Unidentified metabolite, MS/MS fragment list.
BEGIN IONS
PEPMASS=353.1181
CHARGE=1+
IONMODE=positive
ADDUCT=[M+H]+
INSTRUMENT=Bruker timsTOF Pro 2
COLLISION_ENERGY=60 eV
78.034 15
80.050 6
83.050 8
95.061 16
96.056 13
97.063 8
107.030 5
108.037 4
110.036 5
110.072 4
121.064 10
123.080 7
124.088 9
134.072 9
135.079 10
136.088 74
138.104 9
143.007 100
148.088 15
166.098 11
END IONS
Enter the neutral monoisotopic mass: 352.1102. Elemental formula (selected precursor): C16H19ClFN4O2+. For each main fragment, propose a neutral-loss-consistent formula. 143.007 C7H5ClF+, 83.050 C5H7O+, 78.034 C5H4N+. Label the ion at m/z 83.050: C5H7O+. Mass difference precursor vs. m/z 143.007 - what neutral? C9H14N4O2. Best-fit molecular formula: C16H18ClFN4O2. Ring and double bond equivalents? 9. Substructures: amide, benzene ring, aryl fluoride, aryl chloride. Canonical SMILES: Cc1nnc(C2OCCC2CNC(=O)Cc2c(F)cccc2Cl)[nH]1.
